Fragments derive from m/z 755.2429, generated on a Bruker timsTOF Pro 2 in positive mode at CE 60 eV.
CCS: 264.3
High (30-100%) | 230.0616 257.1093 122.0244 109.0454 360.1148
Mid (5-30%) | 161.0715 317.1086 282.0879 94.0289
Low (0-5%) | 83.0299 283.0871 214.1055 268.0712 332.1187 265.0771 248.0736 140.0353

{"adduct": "[2M+H]+", "formula": "C21H16FN3O3", "precursor_ion": "C42H33F2N6O6+", "fragments": "360.1148 C21H15FN3O2+, 317.1086 C20H14FN2O+, 230.0616 C13H9FNO2+", "smiles": "O=C1NCc2ccc(NC(=O)c3cccnc3OCc3ccccc3F)cc21"}
